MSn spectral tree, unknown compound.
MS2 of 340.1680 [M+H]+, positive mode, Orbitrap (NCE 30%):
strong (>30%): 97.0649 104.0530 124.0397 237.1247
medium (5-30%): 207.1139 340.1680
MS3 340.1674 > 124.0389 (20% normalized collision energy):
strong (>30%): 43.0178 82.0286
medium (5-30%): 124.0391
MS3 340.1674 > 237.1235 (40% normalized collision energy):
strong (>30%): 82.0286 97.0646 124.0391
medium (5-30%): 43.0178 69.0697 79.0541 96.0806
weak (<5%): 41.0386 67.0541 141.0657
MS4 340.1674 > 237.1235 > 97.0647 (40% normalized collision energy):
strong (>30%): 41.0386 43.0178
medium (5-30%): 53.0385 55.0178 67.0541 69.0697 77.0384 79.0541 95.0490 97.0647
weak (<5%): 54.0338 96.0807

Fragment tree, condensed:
C16H26N3O3S+ -(C10H20N2OS)-> C6H6NO2+
C16H26N3O3S+ -(C4H9NS)-> C12H17N2O3+ -(C6H8N2O2)-> C6H9O+
{"formula": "C16H25N3O3S", "smiles": "C1CSCCN1C1(CNC(=O)c2c(C)noc2C)CCOCC1"}
